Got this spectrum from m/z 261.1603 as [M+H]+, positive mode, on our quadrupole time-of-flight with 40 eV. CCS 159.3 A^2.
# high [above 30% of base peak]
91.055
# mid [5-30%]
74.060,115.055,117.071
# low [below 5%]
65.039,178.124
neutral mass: 260.1525
formula: C15H20N2O2
fragments: 178.124 C11H16NO+; 117.071 C9H9+; 115.055 C9H7+; 91.055 C7H7+; 74.060 C3H8NO+
diagnostic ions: 91.055 = benzyl/tropylium
smiles: C=CCNC(=O)N1CCOC(Cc2ccccc2)C1
name: 2-benzyl-N-(prop-2-en-1-yl)morpholine-4-carboxamide
